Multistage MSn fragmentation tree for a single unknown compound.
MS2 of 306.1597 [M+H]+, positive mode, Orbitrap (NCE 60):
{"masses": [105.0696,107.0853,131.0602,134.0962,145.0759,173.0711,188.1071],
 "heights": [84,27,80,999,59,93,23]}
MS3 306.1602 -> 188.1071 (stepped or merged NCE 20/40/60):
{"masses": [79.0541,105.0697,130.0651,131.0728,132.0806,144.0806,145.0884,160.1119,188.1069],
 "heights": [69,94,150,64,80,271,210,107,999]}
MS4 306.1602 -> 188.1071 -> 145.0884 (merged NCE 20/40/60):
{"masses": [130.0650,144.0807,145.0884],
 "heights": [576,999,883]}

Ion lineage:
C19H20N3O+ -(C7H6N2)-> C12H14NO+ -(C2H3O)-> C10H11N+
Formula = C19H19N3O
Smiles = Cc1cccc(N2CC(c3nc4ccccc4[nH]3)CC2=O)c1C
